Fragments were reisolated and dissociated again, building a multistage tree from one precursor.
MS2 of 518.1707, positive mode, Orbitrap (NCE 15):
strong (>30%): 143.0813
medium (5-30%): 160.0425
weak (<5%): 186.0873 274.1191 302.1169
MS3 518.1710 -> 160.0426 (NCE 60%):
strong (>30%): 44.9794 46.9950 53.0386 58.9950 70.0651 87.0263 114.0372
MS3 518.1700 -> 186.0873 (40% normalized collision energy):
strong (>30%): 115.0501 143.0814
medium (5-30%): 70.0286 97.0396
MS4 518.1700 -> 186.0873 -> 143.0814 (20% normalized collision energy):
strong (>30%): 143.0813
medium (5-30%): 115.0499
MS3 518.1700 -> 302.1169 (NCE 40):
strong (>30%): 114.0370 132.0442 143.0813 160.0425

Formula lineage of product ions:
C23H28N5O7S+ -(C17H18N4O5)-> C6H10NO2S+
C23H28N5O7S+ -(C16H16N2O4S)-> C7H12N3O3+ -(CHNO)-> C6H11N2O2+
- How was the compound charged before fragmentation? [M+H]+
- What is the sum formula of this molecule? C23H27N5O7S
- What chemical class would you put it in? Carboxylic acids and derivatives / Amino acids, peptides, and analogues
- Identify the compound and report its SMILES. CCN1CCN(C(=O)NC(C(=O)NC2C(=O)N3C2SC(C)(C)C3C(=O)O)c2ccccc2)C(=O)C1=O
- Which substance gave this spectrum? piperacillin
